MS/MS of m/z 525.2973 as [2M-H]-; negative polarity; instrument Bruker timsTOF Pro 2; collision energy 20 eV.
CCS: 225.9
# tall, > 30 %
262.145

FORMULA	C15H21NO3
